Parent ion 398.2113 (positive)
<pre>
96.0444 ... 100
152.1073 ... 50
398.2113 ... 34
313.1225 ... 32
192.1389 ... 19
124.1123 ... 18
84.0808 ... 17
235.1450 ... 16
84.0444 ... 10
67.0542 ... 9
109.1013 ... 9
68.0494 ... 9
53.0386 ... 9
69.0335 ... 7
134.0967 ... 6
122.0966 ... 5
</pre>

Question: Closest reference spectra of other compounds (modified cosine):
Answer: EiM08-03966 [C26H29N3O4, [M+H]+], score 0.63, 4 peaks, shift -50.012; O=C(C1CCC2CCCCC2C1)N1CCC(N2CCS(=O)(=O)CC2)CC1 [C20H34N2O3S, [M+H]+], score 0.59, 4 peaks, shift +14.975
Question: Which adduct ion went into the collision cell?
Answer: [M+H]+
Question: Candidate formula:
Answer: C19H31N3O4S
Question: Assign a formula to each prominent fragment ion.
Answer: 313.1225 C14H21N2O4S+, 235.1450 C13H19N2O2+, 192.1389 C12H18NO+, 152.1073 C9H14NO+, 124.1123 C8H14N+, 96.0444 C5H6NO+, 84.0808 C5H10N+, 84.0444 C4H6NO+
Question: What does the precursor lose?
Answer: C5H11N (piperidine) to 313.1225
Question: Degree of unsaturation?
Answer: 6
Question: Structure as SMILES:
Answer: CC(C)C1C(=O)N(S(C)(=O)=O)C2CCN(C(=O)C=CCN3CCCCC3)C12
Question: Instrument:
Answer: Orbitrap ID-X
Question: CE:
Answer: NCE 20/45/60 merged
